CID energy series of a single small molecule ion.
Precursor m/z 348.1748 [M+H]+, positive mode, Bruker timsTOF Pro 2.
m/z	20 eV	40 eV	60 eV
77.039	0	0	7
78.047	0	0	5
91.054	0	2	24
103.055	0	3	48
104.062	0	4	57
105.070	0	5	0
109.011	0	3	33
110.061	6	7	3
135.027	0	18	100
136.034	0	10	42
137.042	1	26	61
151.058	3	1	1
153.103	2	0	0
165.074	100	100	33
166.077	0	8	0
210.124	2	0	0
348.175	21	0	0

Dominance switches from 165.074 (C10H13S+) to 135.027 (C8H7S+) across the collision energy range.
Exercise: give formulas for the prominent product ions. 165.074 C10H13S+; 137.042 C8H9S+; 136.034 C8H8S+; 135.027 C8H7S+; 109.011 C6H5S+; 104.062 C8H8+; 103.055 C8H7+; 91.054 C7H7+. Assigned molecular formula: C18H25N3O2S. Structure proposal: CCSc1ccc(C(C)NC(=O)N(C)Cc2c(C)noc2C)cc1.
